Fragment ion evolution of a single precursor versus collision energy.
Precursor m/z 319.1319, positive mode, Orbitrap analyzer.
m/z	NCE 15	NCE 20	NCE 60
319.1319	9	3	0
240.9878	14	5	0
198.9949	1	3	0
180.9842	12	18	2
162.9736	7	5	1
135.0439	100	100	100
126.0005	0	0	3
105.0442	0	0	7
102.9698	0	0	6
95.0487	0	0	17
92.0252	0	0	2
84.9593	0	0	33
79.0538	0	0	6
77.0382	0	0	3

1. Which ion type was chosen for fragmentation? [M+H]+
2. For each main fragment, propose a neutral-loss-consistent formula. 135.0439 C8H7O2+; 95.0487 C6H7O+
3. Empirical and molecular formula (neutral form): C21H18O3
4. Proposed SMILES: c1cc(OC(=O)c2ccccc2OC)ccc1-c1ccc(C)cc1
